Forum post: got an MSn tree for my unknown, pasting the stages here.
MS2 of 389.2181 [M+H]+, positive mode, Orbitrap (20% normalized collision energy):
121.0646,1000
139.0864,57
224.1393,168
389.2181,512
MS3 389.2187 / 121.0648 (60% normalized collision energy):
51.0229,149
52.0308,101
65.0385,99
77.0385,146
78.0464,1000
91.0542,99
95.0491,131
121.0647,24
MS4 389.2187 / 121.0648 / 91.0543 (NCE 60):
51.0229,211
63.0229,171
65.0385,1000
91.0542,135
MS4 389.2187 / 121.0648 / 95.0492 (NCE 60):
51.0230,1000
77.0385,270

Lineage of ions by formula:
C20H29N4O4+, minus C12H20N4O3 gives C8H9O+, minus CH2O gives C7H7+
C20H29N4O4+, minus C12H20N4O3 gives C8H9O+, minus C2H2 gives C6H7O+
Formula: C20H28N4O4
Smiles: COc1ccc(CNC(=O)CN2CCC(N3C(=O)OC4CNCC43)CC2)cc1
